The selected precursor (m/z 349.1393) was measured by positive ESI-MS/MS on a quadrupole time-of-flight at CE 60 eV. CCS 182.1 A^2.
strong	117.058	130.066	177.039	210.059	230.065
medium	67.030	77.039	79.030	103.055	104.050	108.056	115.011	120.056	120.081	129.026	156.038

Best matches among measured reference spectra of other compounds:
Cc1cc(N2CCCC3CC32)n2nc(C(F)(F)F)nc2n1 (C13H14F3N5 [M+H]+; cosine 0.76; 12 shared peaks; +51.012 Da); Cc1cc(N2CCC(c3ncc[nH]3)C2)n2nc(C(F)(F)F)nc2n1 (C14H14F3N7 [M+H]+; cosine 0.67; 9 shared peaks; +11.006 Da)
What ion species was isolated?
[M+H]+
Calculate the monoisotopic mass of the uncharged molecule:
348.1310
What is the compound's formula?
C16H15F3N6
Fragment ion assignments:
230.065 C8H7F3N5+; 210.059 C8H6F2N5+; 130.066 C9H8N+; 120.081 C8H10N+; 104.050 C7H6N+; 103.055 C8H7+; 77.039 C6H5+
Functional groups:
pyridine, pyrrolidine, pyrimidine, trifluoromethyl
SMILES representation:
Cc1cc(N2CCC(c3ccncc3)C2)n2nc(C(F)(F)F)nc2n1
